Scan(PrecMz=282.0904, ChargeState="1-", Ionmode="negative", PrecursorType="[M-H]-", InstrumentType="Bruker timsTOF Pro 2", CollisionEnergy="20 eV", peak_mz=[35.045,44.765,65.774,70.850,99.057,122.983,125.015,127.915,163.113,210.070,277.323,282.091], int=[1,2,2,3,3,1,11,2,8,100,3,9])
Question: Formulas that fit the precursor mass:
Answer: C14H18ClNO3 (+0.5 ppm), C8H13N9OS (+4.6 ppm), C20H13NO (-7.2 ppm), C13H15F2N3S (+7.8 ppm); 28 CHNOPSFCl formulas within 10 ppm
Question: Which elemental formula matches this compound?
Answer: C14H18ClNO3
Question: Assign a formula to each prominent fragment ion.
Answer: 210.070 C11H13ClNO-; 125.015 C7H6Cl-
Question: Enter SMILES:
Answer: Cc1cccc(C(=O)N(CCC(=O)O)C(C)C)c1Cl
